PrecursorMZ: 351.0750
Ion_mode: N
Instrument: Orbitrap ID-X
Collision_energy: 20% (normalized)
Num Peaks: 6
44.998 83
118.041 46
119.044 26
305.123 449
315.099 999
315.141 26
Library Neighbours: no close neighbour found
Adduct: [M+Cl]-
Neutral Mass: 316.1059
Candidate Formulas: C16H16N2O5 (-1.0 ppm), C10H17N6O4P (+2.2 ppm), C9H19ClF2N6S (+2.4 ppm), C9H22ClN4O4P (-3.5 ppm); 28 CHNOPSFCl formulas within 5 ppm
Formula: C16H16N2O5
Neutral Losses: ClH (hydrogen chloride) to 315.099
Smiles: COCCOc1cc(C(=O)Nc2ccc3c(c2)OCO3)ccn1
